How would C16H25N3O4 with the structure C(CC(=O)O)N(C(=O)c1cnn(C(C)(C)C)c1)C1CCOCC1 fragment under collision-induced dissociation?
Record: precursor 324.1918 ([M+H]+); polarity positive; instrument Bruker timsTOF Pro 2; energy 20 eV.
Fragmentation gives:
95.024, 24 <C4H3N2O+>
114.092, 5 <C6H12NO+>
151.087, 100 <C8H11N2O+>
156.102, 3 <C8H14NO2+>
169.098, 7
268.131, 2 <C12H18N3O4+>
306.182, 4 <C16H24N3O3+>
324.192, 14 <C16H26N3O4+>
Collision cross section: 181.3
